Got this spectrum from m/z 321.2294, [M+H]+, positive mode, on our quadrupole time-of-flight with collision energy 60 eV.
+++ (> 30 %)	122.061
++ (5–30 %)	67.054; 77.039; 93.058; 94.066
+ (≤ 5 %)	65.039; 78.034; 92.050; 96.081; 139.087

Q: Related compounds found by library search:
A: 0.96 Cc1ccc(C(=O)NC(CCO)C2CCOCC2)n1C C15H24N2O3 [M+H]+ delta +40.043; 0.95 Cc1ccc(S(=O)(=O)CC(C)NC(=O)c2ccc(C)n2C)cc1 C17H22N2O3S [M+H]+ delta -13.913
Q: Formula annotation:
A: C17H28N4O2
Q: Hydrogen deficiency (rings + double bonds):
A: 6
Q: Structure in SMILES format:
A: CCCNC(=O)CN1CCC(NC(=O)c2c(C)ccn2C)CC1
